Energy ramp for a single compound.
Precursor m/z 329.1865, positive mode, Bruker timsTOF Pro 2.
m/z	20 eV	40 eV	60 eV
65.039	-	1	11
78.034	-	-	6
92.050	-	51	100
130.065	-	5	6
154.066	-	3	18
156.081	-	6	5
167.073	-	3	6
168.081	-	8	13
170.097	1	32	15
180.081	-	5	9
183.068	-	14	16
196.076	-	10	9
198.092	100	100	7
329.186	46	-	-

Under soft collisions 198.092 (C13H12NO+) leads; under hard collisions 92.050 (C6H6N+) leads.
adduct: [M+H]+
fragments: 198.092 C13H12NO+; 183.068 C12H9NO+; 170.097 C12H12N+; 168.081 C12H10N+; 154.066 C11H8N+; 92.050 C6H6N+; 65.039 C5H5+
formula: C19H24N2O3
name: 4-{[({2-[(pyridin-2-yl)methoxy]phenyl}methyl)amino]methyl}oxan-4-ol
smiles: OC1(CNCc2ccccc2OCc2ccccn2)CCOCC1
